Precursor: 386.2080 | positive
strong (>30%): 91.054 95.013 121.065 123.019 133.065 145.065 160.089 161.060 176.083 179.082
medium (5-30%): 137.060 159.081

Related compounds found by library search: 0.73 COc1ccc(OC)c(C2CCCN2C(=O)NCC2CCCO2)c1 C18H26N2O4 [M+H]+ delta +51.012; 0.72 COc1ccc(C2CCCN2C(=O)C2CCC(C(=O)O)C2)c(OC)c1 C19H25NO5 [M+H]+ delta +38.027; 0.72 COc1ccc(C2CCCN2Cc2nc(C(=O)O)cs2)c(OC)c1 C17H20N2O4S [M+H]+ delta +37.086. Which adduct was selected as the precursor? [M+H]+. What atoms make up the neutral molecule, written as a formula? C21H27N3O4. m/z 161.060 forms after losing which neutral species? C11H19N3O2. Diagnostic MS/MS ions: 91.054 = benzyl/tropylium. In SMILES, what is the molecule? O(C)c1ccc(OC)c(C2CCCN2C(=O)c2ccc(=O)n(CCCC)n2)c1. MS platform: Bruker timsTOF Pro 2. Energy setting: 60 eV. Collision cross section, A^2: 197.2.
